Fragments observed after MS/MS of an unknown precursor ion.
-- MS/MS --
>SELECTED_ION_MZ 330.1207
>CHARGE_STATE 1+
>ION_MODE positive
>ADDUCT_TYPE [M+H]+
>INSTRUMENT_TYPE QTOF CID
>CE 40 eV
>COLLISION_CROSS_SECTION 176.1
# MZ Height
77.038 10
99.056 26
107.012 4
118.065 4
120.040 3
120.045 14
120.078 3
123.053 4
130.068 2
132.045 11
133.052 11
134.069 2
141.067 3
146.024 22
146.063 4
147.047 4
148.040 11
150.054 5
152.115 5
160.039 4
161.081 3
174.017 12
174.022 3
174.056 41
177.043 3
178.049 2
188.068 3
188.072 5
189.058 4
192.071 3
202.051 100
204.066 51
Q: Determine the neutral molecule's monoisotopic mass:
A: 329.1124
Q: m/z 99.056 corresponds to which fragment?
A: C4H7N2O+
Q: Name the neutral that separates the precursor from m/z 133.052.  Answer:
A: C9H11NO4
Q: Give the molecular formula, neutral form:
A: C15H15N5O4
Q: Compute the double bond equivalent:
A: 11
Q: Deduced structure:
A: O=C1CN(C(=O)c2cn(-c3ccc4c(c3)OCCO4)nn2)CCN1
